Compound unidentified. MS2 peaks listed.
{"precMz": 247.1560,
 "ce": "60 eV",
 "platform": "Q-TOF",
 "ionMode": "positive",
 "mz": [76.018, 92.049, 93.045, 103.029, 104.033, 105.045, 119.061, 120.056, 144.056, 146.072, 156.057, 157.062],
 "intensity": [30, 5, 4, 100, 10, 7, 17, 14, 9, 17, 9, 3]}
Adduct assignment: [M+H]+
Best-matching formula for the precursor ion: C13H19N4O+
Propose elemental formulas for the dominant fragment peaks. 146.072 C8H8N3+, 103.029 C6H3N2+, 76.018 C5H2N+
Which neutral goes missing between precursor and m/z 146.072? C5H11NO
What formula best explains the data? C13H18N4O
Annotated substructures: alcohol, tertiary amine, aniline nitrogen, nitrile, pyridine, piperazine
Structure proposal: N#Cc1ccnc(N2CCN(CCCO)CC2)c1
